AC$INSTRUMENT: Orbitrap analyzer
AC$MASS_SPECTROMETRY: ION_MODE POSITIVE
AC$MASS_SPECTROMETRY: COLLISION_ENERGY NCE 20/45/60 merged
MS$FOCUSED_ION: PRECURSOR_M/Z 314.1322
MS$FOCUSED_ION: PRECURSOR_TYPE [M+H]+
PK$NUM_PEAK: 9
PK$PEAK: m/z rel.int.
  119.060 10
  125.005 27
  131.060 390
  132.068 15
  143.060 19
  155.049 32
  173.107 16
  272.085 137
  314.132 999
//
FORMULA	C17H19N3OS
SMILES	Cc1ccc(C(=O)NCc2ccc3c(c2)ncn3C(C)C)s1
NAME	5-METHYL-N-{[1-(PROPAN-2-YL)-1H-1,3-BENZODIAZOL-5-YL]METHYL}THIOPHENE-2-CARBOXAMIDE
